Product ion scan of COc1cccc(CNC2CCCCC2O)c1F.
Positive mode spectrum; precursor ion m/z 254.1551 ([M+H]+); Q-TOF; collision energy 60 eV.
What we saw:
Strong, 30-100%: 83.0297,96.0376,109.0452. Medium, 5-30%: 77.0392,91.0546,95.0297,105.0338,123.0246,124.0324,139.0561. Weak, 0-5%: 70.0215,79.0545,89.0391,107.0292.
CCS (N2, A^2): 157.2
